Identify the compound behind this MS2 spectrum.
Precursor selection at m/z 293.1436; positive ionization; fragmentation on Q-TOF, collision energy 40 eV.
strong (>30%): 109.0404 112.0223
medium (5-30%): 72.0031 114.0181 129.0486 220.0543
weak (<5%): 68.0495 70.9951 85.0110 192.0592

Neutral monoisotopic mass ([M+H]+): 293.1436 - 1.0073 = 292.1363 Da
Within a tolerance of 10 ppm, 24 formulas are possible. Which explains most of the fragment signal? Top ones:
C14H20N4OS +1.9 ppm, 97%
C11H21FN4O2S -2.1 ppm, 95%
C12H25N2O2PS -3.8 ppm, 97%
C11H18F2N4O3 +5.6 ppm, 97%
In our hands C14H20N4OS and C11H18F2N4O3 covered the product ions equally; we went with C14H20N4OS (+1.9 ppm, RDBE 7).
Interpreting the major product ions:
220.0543 C10H10N3OS+, loss of C4H11N
129.0486 C5H9N2S+, loss of C9H12N2O
112.0223 C5H6NS+, loss of C9H15N3O
109.0404 C5H5N2O+, loss of C9H16N2S
The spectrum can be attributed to 1-tert-butyl-5-methyl-N-[(4-methyl-1,3-thiazol-2-yl)methyl]-1H-pyrazole-3-carboxamide, C14H20N4OS, Cc1csc(CNC(=O)c2cc(C)n(C(C)(C)C)n2)n1.
